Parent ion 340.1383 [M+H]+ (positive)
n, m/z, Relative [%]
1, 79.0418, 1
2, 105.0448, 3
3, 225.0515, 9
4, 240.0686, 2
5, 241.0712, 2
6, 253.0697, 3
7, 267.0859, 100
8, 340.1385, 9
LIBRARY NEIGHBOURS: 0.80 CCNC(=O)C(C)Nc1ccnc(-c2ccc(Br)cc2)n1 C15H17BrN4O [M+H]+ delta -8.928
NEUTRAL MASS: 339.1307
FORMULA: C15H16F3N5O
NAME: N,N-dimethyl-2-{[2-(pyridin-4-yl)-6-(trifluoromethyl)pyrimidin-4-yl]amino}propanamide
SMILES: CC(Nc1cc(C(F)(F)F)nc(-c2ccncc2)n1)C(=O)N(C)C
INSTRUMENT: Bruker timsTOF Pro 2
COLLISION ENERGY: 40 eV
CCS: 186.4
